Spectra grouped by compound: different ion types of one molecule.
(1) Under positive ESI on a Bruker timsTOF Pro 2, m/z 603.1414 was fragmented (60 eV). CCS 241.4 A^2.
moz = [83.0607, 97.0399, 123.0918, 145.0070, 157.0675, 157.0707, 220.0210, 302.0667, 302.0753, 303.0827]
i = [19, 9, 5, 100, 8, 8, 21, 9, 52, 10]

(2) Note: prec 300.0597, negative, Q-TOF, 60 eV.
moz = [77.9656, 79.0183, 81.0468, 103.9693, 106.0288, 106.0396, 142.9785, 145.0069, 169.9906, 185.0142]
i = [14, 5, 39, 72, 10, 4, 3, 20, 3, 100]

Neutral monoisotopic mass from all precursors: 301.0671 from 603.1414 as [2M+H]+, 301.0670 from 300.0597 as [M-H]-.
formula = C10H15N5O2S2
fragments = from the [M-H]- precursor, 145.0069 C4H5N2O2S-, 81.0468 C4H5N2-, 77.9656 NO2S-
smiles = Cn1cc(S(=O)(=O)Nc2nnc(C(C)(C)C)s2)cn1
